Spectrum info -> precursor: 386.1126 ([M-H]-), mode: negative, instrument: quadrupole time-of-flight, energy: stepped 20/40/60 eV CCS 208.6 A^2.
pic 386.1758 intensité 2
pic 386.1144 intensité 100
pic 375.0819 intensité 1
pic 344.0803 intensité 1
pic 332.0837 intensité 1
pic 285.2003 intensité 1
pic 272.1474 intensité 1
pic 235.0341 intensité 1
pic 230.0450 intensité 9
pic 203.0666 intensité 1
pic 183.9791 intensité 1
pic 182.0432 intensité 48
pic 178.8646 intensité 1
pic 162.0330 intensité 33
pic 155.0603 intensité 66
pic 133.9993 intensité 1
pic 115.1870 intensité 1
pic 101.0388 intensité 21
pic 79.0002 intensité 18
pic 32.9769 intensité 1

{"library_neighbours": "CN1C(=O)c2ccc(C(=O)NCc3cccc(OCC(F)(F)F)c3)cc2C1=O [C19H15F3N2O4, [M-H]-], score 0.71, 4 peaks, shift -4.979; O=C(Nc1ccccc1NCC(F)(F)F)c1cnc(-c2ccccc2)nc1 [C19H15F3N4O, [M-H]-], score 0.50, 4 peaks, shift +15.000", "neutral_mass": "387.1195", "formula": "C20H16F3N3O2", "groups": "amide; benzene ring; trifluoromethyl", "smiles": "O=C(NCc1cccc(OCC(F)(F)F)c1)c1cnnc(-c2ccccc2)c1", "name": "6-phenyl-N-{[3-(2,2,2-trifluoroethoxy)phenyl]methyl}pyridazine-4-carboxamide"}
